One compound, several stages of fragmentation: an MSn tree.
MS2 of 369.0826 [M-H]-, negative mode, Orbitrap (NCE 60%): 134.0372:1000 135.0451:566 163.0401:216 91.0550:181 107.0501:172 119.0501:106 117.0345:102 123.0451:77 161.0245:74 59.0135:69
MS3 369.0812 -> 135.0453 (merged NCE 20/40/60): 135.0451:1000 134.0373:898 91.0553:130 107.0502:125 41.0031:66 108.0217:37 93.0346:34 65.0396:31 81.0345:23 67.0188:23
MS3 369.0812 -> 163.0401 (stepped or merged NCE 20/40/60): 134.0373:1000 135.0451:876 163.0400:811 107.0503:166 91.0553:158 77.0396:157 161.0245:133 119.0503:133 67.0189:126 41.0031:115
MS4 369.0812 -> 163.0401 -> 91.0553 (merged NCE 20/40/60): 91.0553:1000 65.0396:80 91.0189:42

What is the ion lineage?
C16H17O10- -(C8H10O8)-> C8H7O2-
C16H17O10- -(C7H10O7)-> C9H7O3-
Formula	C16H18O10
Class	Organic oxygen compounds > Organooxygen compounds > Carbohydrates and carbohydrate conjugates
Name	Thyrsifloside
Smiles	O=C(O)C=Cc1cc2c(cc1OC1OC(CO)C(O)C(O)C1O)OCO2
